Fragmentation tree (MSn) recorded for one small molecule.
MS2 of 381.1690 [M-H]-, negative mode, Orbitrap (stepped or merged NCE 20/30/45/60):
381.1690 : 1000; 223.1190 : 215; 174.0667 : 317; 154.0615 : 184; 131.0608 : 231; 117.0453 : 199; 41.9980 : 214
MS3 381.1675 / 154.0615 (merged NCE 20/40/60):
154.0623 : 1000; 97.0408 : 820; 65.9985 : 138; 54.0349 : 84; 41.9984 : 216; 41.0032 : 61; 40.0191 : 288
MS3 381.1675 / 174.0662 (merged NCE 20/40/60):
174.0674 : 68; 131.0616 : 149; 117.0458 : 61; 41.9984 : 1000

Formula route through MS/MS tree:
C19H21N6O3-, minus C13H13N3O gives C6H8N3O2-
C19H21N6O3-, minus C10H13N3O2 gives C9H8N3O-
Provide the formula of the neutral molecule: C19H22N6O3. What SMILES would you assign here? Cn1c(N2CCC(NC(=O)Cn3cnc4ccccc43)C2)cc(=O)n(C)c1=O.
